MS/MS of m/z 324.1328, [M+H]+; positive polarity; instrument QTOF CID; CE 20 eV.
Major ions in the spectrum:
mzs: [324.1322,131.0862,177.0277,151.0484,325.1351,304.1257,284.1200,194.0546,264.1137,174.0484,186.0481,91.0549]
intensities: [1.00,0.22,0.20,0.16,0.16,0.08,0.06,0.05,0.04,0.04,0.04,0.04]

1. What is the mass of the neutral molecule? 323.1245
2. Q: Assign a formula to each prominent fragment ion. 304.1257 C16H16F2N3O+, 284.1200 C16H15FN3O+, 194.0546 C6H7F3N3O+, 177.0277 C6H4F3N2O+, 151.0484 C5H6F3N2+
3. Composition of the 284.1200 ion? C16H15FN3O+
4. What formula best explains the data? C16H16F3N3O
5. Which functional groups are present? amide, benzene ring, pyrazole, trifluoromethyl
6. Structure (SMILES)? Cn1ncc(C(F)(F)F)c1C(=O)NCC1(c2ccccc2)CC1
